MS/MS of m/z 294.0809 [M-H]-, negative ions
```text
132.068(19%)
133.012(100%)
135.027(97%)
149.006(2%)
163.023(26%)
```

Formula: C14H17NO4S
Name: 2-[1-(2,3-dihydro-1-benzothiophen-3-yl)-N-(2-methoxyethyl)formamido]acetic acid
Smiles: COCCN(CC(=O)O)C(=O)C1CSc2ccccc21
Instrument: Bruker timsTOF Pro 2
Collision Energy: 60 eV
Ccs: 170.3
